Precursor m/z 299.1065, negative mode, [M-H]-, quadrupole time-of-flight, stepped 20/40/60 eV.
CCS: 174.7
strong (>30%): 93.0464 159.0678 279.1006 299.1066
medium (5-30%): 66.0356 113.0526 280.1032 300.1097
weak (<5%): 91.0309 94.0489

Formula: C14H13FN6O
Smiles: O=C(Nc1ccc(-n2nccn2)cc1)c1cnn(CCF)c1
